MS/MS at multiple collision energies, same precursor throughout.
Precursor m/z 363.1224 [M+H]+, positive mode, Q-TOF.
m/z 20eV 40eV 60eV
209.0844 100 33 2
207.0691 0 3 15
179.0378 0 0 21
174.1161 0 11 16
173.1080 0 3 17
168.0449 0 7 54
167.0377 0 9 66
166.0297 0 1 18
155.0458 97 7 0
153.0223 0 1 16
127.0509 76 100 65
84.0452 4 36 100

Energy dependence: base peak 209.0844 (C11H14ClN2+) at low CE -> 84.0452 (C4H6NO+) at high CE.
Peak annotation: 209.0844 C11H14ClN2+; 207.0691 C11H12ClN2+; 179.0378 C9H8ClN2+; 173.1080 C11H13N2+; 167.0377 C8H8ClN2+; 155.0458 C6H7N2O3+; 153.0223 C7H6ClN2+; 127.0509 C5H7N2O2+
Deduce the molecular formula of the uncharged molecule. C17H19ClN4O3
Translate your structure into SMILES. O=C1CCN(CC(=O)N2CCN(C3CC3)c3cc(Cl)ccc32)C(=O)N1
